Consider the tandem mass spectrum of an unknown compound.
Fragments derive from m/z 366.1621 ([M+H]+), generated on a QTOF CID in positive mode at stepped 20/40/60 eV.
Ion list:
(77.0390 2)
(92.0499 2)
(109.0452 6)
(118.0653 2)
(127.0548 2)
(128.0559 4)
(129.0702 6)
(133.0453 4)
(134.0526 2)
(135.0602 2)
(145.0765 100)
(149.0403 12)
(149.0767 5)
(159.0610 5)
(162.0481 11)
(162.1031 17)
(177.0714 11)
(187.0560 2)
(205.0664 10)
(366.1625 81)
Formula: C21H20FN3O2
Smiles: Cn1c(CNC(=O)C2CC23CCOc2ccc(F)cc23)nc2ccccc21
